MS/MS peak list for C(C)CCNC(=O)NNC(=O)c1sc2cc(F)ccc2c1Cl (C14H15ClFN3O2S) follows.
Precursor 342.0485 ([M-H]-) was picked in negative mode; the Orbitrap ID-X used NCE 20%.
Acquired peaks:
above 30% of base peak: 156.077 [C6H10N3O2-]	242.979	342.047 [C14H14ClFN3O2S-]. 5-30%: 184.962 [C8H3ClFS-]	268.958. below 5%: 41.998 [CNO-].
